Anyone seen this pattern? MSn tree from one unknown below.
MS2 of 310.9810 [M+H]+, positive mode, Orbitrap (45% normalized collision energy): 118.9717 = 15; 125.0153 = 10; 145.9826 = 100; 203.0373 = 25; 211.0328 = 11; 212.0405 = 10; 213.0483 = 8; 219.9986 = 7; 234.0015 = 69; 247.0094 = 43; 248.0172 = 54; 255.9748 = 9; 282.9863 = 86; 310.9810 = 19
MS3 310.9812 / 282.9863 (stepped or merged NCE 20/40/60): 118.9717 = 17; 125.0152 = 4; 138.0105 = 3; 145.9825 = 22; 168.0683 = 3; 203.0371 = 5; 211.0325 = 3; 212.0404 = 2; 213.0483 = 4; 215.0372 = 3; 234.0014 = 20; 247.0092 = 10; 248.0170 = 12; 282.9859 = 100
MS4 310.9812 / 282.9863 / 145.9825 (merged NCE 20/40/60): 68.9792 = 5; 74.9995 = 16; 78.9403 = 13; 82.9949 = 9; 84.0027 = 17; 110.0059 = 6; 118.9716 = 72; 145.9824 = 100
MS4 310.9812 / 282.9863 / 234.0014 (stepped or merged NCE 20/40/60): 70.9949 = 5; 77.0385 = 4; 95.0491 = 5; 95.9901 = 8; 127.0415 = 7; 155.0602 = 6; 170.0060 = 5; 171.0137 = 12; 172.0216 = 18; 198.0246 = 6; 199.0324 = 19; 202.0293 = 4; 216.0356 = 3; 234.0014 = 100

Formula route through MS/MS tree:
C13H9Cl2N2OS+, minus CO gives C12H9Cl2N2S+, minus C7H4ClN gives C5H5ClNS+
C13H9Cl2N2OS+, minus CO gives C12H9Cl2N2S+, minus CH2Cl gives C11H7ClN2S+
Q: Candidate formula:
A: C13H8Cl2N2OS
Q: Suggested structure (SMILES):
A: O=C1CN=C(c2ccccc2Cl)c2cc(Cl)sc2N1
